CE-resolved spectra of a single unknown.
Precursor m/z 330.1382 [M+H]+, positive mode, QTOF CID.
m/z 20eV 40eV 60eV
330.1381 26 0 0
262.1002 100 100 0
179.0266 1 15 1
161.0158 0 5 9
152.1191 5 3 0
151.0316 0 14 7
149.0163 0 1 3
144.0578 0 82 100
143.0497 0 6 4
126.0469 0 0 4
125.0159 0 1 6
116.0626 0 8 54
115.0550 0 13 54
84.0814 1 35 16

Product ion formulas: 262.1002 C15H17ClNO+, 179.0266 C10H8ClO+, 151.0316 C9H8Cl+, 116.0626 C9H8+, 115.0550 C9H7+, 84.0814 C5H10N+
What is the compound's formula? C18H20ClN3O
Structure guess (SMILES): O=C(C1CC1c1cccc(Cl)c1)N1CCCC1Cn1cccn1
